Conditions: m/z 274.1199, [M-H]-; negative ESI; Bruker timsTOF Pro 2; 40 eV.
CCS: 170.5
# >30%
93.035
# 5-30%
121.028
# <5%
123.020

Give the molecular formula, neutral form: C14H17N3O3
Q: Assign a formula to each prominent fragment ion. 123.020 C5H3N2O2-; 93.035 C6H5O-
Output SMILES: Cc1n[nH]c(C(=O)NC(C)COc2ccccc2)c1O
